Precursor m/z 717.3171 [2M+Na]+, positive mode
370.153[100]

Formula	C21H21N3O2
Fragments	370.153 C21H21N3NaO2+
Rdbe	13
Instrument	Bruker timsTOF Pro 2
Collision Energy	60 eV
Ccs	259.1
